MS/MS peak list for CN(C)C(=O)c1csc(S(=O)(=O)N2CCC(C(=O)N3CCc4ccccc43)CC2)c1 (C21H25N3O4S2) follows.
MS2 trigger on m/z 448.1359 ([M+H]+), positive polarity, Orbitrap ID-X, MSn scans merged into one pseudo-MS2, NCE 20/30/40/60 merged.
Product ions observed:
55.0542 6 C4H7+
72.0443 20 C3H6NO+
82.0650 27 C5H8N+
94.0650 5 C6H8N+
95.0490 6 C6H7O+
103.0541 6 C8H7+
110.9898 11 C5H3OS+
120.0806 38 C8H10N+
126.0370 9 C6H8NS+
126.9846 8 C5H3O2S+
154.0319 12 C7H8NOS+
155.0397 13 C7H9NOS+
217.9939 49 C7H8NO3S2+
247.0204 20 C8H11N2O3S2+
256.0095 8 C10H10NO3S2+
293.0953 15 C14H17N2O3S+
301.0674 100 C12H17N2O3S2+
329.0619 55 C13H17N2O4S2+
347.0724 8
448.1347 52 C21H26N3O4S2+
